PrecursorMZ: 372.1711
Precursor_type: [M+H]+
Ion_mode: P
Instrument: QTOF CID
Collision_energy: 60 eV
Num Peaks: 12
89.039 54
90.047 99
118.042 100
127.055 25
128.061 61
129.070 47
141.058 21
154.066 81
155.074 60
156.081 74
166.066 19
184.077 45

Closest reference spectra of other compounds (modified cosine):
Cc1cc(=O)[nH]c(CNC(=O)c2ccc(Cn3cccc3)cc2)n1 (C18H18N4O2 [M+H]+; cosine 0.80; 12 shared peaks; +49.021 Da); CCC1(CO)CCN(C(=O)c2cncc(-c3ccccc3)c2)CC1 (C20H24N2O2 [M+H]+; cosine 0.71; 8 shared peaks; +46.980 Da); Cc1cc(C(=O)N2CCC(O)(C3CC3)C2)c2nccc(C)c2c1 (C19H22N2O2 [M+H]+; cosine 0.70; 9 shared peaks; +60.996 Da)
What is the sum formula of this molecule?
C23H21N3O2
Assign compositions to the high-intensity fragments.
156.081 C11H10N+; 155.074 C11H9N+; 154.066 C11H8N+; 128.061 C10H8+; 90.047 C7H6+
double_bond_equivalents:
15
Structure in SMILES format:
O=C(c1ccc(Cn2cccc2)cc1)N1CCC2(C1)C(=O)Nc1ccccc12
